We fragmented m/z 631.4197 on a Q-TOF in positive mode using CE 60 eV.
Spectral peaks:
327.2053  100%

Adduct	[2M+Na]+
Formula	C18H28N2O2
Fragments	327.2053 C18H28N2NaO2+
Rdbe	6
